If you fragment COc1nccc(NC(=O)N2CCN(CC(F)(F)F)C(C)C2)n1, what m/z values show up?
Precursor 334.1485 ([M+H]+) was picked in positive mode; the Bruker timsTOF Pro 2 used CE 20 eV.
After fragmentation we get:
152.046 100
179.119 19
183.112 68
240.084 3
334.150 5
Ion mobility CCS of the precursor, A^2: 177.1
